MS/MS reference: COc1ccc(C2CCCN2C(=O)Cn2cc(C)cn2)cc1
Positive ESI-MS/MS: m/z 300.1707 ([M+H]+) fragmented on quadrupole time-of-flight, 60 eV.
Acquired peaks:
#Product m/z	Height [%]	assignment
77.039	33	C6H5+
91.055	100	C7H7+
95.061	83	C5H7N2+
103.055	54	C8H7+
121.066	92	C8H9O+
128.063	44	C10H8+
131.050	80	C9H7O+
146.073	44	C8H8N3+
Ion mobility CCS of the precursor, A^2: 170.2
